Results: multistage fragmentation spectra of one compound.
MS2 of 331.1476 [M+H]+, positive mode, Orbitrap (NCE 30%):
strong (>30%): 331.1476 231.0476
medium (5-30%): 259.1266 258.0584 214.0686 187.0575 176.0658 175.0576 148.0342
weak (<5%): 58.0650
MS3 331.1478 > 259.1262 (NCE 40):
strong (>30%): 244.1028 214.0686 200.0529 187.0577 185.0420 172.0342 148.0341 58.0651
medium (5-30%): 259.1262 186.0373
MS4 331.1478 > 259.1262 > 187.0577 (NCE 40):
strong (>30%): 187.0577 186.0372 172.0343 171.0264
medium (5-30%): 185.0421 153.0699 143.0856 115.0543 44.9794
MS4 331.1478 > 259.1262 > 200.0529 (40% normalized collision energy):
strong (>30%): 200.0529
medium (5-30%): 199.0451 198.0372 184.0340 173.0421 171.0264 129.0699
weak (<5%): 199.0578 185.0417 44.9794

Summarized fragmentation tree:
C18H23N2O2S+ -(C3H4O2)-> C15H19N2S+ -(C3H8N2)-> C12H11S+
C18H23N2O2S+ -(C3H4O2)-> C15H19N2S+ -(C3H9N)-> C12H10NS+
{"formula": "C18H22N2O2S", "smiles": "CCOC(=O)C(C#N)(CCN(C)C)c1csc2ccc(C)cc12"}
